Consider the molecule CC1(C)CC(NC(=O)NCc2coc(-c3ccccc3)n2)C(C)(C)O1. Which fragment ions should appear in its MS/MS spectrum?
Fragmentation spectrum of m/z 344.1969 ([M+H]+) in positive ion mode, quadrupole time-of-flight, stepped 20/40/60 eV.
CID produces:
{"productMz": [77.0398, 103.0553, 109.1023, 126.1286, 130.0661, 158.0609, 175.0872, 201.0665, 218.0935, 270.1248, 326.1869, 344.1973],
 "I": [5, 100, 16, 7, 31, 84, 73, 19, 15, 5, 11, 60],
 "ion": ["C6H5+", "", "C8H13+", "C8H16N+", "C9H8N+", "C10H8NO+", "C10H11N2O+", "C11H9N2O2+", "C11H12N3O2+", "C15H16N3O2+", "C19H24N3O2+", "C19H26N3O3+"]}
Ion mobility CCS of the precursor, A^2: 188.9
